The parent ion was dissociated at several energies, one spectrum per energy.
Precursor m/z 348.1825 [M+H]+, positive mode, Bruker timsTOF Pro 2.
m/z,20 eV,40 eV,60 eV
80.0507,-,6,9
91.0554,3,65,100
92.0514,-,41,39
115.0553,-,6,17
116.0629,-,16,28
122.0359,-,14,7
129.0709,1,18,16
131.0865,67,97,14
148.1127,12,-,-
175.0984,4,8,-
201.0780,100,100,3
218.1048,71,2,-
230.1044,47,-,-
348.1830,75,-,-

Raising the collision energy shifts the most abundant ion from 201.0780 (C10H9N4O+) to 91.0554 (C7H7+).
fragments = 230.1044 C11H12N5O+; 218.1048 C10H12N5O+; 201.0780 C10H9N4O+; 148.1127 C10H14N+; 131.0865 C10H11+; 129.0709 C10H9+; 122.0359 C5H4N3O+; 116.0629 C9H8+
formula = C20H21N5O
smiles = c1cc(NC(=O)NCC2CC2c2ccccc2)nn1Cc1ccncc1
